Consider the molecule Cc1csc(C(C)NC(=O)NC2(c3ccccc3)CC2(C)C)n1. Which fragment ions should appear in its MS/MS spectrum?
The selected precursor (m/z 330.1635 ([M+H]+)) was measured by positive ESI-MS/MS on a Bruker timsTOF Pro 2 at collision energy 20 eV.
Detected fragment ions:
106.066 = 3
126.038 = 100
143.064 = 77
145.102 = 9
162.128 = 31
169.043 = 36
188.108 = 3
330.165 = 10
Ion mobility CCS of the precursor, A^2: 176.8
